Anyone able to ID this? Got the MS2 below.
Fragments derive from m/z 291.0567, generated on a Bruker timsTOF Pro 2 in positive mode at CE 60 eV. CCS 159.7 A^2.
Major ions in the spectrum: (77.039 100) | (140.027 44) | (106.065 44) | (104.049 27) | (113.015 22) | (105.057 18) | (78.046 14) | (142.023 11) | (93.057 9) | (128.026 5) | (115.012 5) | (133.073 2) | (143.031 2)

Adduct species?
[M+H]+
What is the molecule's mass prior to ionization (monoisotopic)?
290.0492
Report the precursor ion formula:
C11H16ClN2O3S+
Main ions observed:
140.027 C7H7ClN+; 113.015 C6H6Cl+; 106.065 C7H8N+; 104.049 C7H6N+; 77.039 C6H5+
Looking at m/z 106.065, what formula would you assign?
C7H8N+
Neutral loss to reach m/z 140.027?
C4H9NO3S
Are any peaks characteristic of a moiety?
77.039 = phenyl
What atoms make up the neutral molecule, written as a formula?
C11H15ClN2O3S
Determine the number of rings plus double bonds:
5
Contained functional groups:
aniline nitrogen; sulfonamide; benzene ring; morpholine; aryl chloride
Which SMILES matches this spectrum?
Cc1ccc(NS(=O)(=O)N2CCOCC2)cc1Cl
